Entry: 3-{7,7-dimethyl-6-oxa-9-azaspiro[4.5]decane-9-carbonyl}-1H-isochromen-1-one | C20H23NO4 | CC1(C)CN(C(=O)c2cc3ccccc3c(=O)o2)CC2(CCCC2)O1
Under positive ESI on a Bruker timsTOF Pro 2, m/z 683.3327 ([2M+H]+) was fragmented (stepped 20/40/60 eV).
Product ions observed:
81.070 5 C6H9+
145.029 13 C9H5O2+
152.144 3 C10H18N+
173.024 3 C10H5O3+
244.097 54 C14H14NO3+
262.108 10 C14H16NO4+
270.112 3 C16H16NO3+
324.160 33 C20H22NO3+
342.171 100 C20H24NO4+
CCS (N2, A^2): 261.3
